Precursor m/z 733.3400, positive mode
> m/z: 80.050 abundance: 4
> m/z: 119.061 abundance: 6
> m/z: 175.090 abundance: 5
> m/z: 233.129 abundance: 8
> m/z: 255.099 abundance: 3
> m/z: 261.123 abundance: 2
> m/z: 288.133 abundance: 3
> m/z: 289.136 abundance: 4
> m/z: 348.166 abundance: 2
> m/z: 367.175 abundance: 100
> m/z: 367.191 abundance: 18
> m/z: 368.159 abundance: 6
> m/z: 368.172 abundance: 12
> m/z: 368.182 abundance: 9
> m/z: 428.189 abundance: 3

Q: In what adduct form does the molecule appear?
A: [2M+H]+
Q: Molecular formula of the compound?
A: C18H21F3N4O
Q: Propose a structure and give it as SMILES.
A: c1cnccc1Cn1cc(NC(=O)CC2CCC(C(F)(F)F)CC2)cn1
Q: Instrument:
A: Bruker timsTOF Pro 2
Q: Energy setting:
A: 60 eV
